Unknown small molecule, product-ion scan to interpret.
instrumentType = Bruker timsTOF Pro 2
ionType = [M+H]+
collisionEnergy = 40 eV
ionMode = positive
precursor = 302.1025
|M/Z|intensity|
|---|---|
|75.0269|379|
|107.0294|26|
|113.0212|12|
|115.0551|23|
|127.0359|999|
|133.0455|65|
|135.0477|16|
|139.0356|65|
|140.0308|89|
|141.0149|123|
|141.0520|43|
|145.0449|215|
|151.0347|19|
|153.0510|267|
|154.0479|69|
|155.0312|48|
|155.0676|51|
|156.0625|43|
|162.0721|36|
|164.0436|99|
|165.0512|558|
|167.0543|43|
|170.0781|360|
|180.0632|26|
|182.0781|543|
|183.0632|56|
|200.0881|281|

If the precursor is [M+H]+, then M = 302.1025 - 1.0073 = 301.0952 Da.
Mass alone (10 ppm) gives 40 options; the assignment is C14H17F2NO2S, error +1.4 ppm, RDBE 6.
Product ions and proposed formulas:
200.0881 C10H12F2NO+, loss of C4H6OS
182.0781 C10H10F2N+, loss of C4H8O2S
170.0781 C9H10F2N+, loss of C5H8O2S
165.0512 C10H7F2+, loss of C4H11NO2S
153.0510 C9H7F2+, loss of C5H11NO2S
127.0359 C7H5F2+, loss of C7H13NO2S
75.0269 C3H7S+, loss of C11H11F2NO2
Assign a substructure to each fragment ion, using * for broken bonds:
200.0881 *NC1CCOC1c1ccc(F)c(F)c1
127.0359 *C(*)c1ccc(F)c(F)c1
75.0269 *CCSC
The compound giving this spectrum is rac-N-[(2R,3S)-2-(3,4-difluorophenyl)oxolan-3-yl]-3-(methylsulfanyl)propanamide, C14H17F2NO2S, SMILES C(CSC)C(=O)NC1CCOC1c1ccc(F)c(F)c1.
